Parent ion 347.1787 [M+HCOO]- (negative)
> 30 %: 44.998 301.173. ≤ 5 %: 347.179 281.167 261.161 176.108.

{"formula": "C15H24F2N2O2", "smiles": "CC(C)NC(=O)C1CCCC(NC(=O)C2C(C)C2(F)F)C1", "instrument": "Orbitrap ID-X", "collision_energy": "NCE 15%"}
